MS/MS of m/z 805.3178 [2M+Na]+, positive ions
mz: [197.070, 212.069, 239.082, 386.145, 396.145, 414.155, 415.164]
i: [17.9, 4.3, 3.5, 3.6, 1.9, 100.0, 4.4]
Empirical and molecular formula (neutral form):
C21H21N5O3
Ion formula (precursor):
C42H42N10NaO6+
Which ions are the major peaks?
414.155 C21H21N5NaO3+; 212.069 C11H11NNaO2+
Annotation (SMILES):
COc1ccc(-n2nnc(C(=O)N3Cc4ccccc4CC3C(N)=O)c2C)cc1
MS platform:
Bruker timsTOF Pro 2
Energy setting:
60 eV
Collision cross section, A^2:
282.6
